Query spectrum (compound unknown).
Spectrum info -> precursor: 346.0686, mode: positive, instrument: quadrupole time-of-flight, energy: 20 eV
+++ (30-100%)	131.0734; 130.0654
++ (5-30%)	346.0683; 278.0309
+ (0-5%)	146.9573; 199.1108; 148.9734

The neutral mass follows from [M+H]+ as 346.0686 - 1.0073 = 345.0613 Da.
Accurate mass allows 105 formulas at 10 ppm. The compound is C16H15N3O2S2 (+2.2 ppm, 11 rings plus double bonds).
With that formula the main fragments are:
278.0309 C13H12NO2S2+, loss of C3H4N2
146.9573 C4H3O2S2+, loss of C12H13N3
131.0734 C9H9N+, loss of C7H7N2O2S2
130.0654 C9H8N+, loss of C7H8N2O2S2
Possible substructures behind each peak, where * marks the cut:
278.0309 *C1Cc2ccccc2N(S(=O)(=O)c2cccs2)C1
146.9573 *S(=O)(=O)c1cccs1
131.0734 *C1Cc2ccccc2N(*)C1
130.0654 *C1Cc2ccccc2N(*)C1
Answer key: 3-(1H-pyrazol-1-yl)-1-(thiophene-2-sulfonyl)-1,2,3,4-tetrahydroquinoline (C16H15N3O2S2); SMILES O=S(=O)(c1cccs1)N1CC(n2cccn2)Cc2ccccc21
